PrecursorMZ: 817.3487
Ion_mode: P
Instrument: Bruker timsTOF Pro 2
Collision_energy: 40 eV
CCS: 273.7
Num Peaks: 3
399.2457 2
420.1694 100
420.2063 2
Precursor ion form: [2M+Na]+
Neutral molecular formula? C22H24FN3O3
